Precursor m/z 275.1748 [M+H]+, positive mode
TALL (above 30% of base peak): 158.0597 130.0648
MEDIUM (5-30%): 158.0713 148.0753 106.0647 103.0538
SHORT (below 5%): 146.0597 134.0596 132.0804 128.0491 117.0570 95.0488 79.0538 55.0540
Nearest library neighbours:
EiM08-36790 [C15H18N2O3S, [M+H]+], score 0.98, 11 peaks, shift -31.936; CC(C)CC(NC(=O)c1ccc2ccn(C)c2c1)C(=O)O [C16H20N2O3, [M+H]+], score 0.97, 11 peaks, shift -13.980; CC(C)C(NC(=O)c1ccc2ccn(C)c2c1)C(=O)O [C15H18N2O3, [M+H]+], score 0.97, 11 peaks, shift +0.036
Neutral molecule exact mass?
274.1681
Neutral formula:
C16H22N2O2
What's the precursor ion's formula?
C16H23N2O2+
Connectivity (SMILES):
CCC(C)C(CO)NC(=O)c1ccc2ccn(C)c2c1
Which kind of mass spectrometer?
Orbitrap ID-X
CE:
NCE 60
